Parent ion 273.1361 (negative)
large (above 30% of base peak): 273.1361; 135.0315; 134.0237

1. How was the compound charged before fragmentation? [M-H]-
2. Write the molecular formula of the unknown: C14H18N4O2
3. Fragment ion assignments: 135.0315 C5H3N4O-
4. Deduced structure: c1(-c2noc(CCCC3CCCC3)n2)c[nH]c(=O)cn1
5. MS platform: Bruker timsTOF Pro 2
6. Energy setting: 20 eV
7. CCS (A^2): 172.9
